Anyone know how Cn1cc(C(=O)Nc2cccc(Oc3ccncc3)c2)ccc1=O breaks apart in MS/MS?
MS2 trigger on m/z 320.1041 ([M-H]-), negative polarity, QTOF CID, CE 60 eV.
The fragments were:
- strong (> 30 %): 94.031 [C5H4NO-] 107.038 [C6H5NO-]
- medium (5–30 %): 134.025 [C7H4NO2-] 168.046 [C11H6NO-] 182.049 [C11H6N2O-] 226.038
- weak (≤ 5 %): 80.050 [C5H6N-] 140.050 [C10H6N-] 146.024 172.038 184.042 186.057 195.057 [C12H7N2O-] 210.043 [C12H6N2O2-] 225.065 [C13H9N2O2-] 258.069 [C16H8N3O-]
CCS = 183.7
